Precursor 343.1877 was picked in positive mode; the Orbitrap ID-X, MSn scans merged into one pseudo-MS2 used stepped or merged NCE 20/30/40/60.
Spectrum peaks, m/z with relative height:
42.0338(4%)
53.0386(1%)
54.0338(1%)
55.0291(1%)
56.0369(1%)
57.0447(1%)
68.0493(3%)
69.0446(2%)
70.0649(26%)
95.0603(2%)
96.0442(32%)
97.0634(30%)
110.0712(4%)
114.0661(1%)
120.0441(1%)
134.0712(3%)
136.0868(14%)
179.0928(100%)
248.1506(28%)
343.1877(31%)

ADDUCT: [M+H]+
FORMULA: C17H22N6O2
PRECURSOR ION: C17H23N6O2+
GROUPS: urea, pyridine, pyrrolidine
SMILES: c1(C)nc2n(n1)CC(NC(=O)N1CCC(Oc3ccncc3)C1)CC2
